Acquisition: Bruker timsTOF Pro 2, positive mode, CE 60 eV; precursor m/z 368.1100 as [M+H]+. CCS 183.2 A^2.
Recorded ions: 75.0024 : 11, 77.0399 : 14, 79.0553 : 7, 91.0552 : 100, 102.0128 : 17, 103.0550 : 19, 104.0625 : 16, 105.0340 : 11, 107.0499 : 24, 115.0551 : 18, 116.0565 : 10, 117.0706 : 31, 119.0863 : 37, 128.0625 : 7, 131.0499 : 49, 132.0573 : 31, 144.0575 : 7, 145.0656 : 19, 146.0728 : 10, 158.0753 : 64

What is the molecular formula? C16H21N3O3S2
What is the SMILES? c12c(cccc1S(=O)(=O)Nc1nnc(C(C)(C)C)s1)CC(C)(C)O2
